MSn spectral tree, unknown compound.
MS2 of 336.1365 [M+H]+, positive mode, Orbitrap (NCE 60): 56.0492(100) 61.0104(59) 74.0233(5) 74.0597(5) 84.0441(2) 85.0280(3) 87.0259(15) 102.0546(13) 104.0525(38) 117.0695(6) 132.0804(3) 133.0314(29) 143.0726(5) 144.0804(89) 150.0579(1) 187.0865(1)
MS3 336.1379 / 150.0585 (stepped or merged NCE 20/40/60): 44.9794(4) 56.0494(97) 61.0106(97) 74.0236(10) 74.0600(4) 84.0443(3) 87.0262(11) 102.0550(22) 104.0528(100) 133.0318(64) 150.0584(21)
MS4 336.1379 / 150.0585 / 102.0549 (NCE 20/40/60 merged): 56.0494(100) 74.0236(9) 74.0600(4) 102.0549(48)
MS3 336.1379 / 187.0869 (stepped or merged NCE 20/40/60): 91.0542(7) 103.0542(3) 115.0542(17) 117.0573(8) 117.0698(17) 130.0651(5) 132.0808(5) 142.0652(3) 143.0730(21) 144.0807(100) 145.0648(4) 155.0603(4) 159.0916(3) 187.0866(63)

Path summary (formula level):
C16H22N3O3S+, minus C11H10N2O gives C5H12NO2S+, minus CH4S gives C4H8NO2+
C16H22N3O3S+, minus C5H11NO2S gives C11H11N2O+
Anyone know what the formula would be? C16H21N3O3S
Chemotaxonomic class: Organic acids and derivatives > Carboxylic acids and derivatives
Inferred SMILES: CSCCC(NC(=O)NCCc1c[nH]c2ccccc12)C(=O)O
